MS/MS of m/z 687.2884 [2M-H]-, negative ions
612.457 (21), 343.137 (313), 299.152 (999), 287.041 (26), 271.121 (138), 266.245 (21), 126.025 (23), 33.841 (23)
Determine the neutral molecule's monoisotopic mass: 344.1485. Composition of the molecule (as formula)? C17H20N4O4. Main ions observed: 299.152 C16H19N4O2-, 271.121 C14H15N4O2-. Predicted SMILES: O=C(c1ccc(C(=O)O)cc1)N1CCC(c2n[nH]c(=O)n2CC)CC1. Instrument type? Bruker timsTOF Pro 2. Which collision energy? 60 eV. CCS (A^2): 265.3.
